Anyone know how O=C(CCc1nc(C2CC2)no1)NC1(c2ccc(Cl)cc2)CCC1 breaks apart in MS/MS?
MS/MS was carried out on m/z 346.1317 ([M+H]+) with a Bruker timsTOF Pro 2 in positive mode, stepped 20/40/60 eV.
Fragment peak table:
101.0388 9
102.0462 16
125.0156 26
129.0703 31
130.0780 45
137.0158 68
165.0474 100
182.0934 21
CCS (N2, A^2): 183.5
